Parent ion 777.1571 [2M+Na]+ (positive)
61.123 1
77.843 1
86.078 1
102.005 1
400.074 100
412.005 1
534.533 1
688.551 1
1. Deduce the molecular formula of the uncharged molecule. C19H20ClNO3S
2. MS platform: Bruker timsTOF Pro 2
3. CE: 40 eV
4. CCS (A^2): 251.7
